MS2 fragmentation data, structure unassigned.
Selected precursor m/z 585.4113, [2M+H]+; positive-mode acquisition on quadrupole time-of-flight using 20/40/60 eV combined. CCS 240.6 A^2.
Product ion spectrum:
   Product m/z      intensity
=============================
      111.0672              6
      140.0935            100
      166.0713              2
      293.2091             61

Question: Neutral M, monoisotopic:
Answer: 292.2012
Question: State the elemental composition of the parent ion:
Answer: C28H49N12O2+
Question: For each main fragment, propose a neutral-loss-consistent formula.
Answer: 293.2091 C14H25N6O+; 140.0935 C5H10N5+; 111.0672 C4H7N4+
Question: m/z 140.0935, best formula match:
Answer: C5H10N5+
Question: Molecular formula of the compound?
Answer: C14H24N6O
Question: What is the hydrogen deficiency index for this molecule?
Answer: 6
Question: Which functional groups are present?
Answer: urea
Question: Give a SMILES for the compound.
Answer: CC1CCCC(C)C1NC(=O)NCc1nnnn1C1CC1
